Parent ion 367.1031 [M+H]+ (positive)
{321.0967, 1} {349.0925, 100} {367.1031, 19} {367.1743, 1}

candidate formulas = C18H22O4S2 (-0.3 ppm), C18H14N4O5 (-1.6 ppm), C17H22Cl2F2O2 (-1.8 ppm), C10H21ClF2N4O4S (+5.0 ppm); 71 CHNOPSFCl formulas within 5 ppm
formula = C18H14N4O5
precursor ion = C18H15N4O5+
fragments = 349.0925 C18H13N4O4+
groups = carboxylic acid, phenol, aniline nitrogen, benzene ring, pyrimidine
smiles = O=C(O)c1ccc(Nc2nccc(Nc3ccc(O)c(C(=O)O)c3)n2)cc1
instrument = Orbitrap ID-X
collision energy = NCE 30%
